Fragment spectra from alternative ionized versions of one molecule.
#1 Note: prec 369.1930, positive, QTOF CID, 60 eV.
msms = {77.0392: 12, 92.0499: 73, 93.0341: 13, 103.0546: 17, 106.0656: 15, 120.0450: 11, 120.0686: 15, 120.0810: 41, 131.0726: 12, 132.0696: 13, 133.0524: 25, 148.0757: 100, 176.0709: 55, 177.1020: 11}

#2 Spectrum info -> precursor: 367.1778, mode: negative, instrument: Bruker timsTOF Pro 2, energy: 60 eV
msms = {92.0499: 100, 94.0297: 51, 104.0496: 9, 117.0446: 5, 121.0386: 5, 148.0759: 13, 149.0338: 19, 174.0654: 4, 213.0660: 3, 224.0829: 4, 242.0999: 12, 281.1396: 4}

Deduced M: 368.1857 from 369.1930 as [M+H]+; 368.1851 from 367.1778 as [M-H]-.
Formula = C20H24N4O3
Fragments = from the [M-H]- precursor, 174.0654 C9H8N3O-; 148.0759 C9H10NO-; 117.0446 C7H5N2-; 104.0496 C7H6N-; 92.0499 C6H6N-
Smiles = CCC(=O)Nc1cccc(C(=O)NCc2cccc(N3CCOCC3)n2)c1
